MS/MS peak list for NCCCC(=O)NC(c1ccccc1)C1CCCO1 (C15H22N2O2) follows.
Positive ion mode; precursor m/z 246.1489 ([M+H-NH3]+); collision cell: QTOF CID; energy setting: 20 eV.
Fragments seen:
mz,intensity
86.060,37
91.055,33
161.097,100
246.150,20
CCS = 156.2
